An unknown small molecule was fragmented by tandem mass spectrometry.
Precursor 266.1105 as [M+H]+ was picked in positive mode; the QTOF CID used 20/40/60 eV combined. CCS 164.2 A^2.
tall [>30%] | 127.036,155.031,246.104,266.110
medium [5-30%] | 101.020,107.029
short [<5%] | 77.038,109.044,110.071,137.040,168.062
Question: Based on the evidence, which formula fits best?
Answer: C13H13F2N3O
Question: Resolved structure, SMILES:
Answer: CN(C(=O)c1cccc(C(F)F)c1)c1cnn(C)c1
